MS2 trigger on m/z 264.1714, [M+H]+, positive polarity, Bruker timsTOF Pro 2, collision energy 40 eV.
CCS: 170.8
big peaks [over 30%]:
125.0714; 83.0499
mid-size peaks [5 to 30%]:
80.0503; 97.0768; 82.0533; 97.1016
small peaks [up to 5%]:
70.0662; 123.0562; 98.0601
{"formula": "C14H21N3O2", "smiles": "c1(C2(C)CC2)nnc(C(=O)NCC2(C)CCCC2)o1"}
